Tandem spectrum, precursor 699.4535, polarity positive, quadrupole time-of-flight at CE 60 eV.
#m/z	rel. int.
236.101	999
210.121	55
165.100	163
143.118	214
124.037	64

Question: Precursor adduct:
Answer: [2M+Na]+
Question: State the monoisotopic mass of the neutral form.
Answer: 338.2318
Question: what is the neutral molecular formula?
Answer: C17H30N4O3
Question: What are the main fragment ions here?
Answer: 236.101 C9H15N3NaO3+; 165.100 C7H14N2NaO+; 143.118 C7H15N2O+
Question: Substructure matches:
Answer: amide, imide, tertiary amine, urea
Question: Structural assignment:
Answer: CC(C)NC(=O)CN(C)CC(=O)NC(=O)NCCC1=CCCCC1
